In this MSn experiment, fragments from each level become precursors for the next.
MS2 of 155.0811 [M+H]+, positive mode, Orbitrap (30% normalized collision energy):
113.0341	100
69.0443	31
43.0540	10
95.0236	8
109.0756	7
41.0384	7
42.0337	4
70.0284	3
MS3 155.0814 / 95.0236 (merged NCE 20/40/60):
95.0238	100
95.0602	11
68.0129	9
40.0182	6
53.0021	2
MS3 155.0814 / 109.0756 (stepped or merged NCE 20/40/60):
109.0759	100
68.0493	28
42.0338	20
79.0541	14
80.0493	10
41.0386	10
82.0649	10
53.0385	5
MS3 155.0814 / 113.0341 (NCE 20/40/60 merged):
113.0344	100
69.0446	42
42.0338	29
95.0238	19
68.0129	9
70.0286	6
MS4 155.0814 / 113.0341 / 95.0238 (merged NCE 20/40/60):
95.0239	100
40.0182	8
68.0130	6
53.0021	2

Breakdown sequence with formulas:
C7H11N2O2+, minus C3H8O gives C4H3N2O+
C7H11N2O2+, minus CH2O2 gives C6H9N2+
C7H11N2O2+, minus C3H6 gives C4H5N2O2+, minus H2O gives C4H3N2O+
Q: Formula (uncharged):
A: C7H10N2O2
Q: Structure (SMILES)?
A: CC(C)n1cc(C(=O)O)cn1
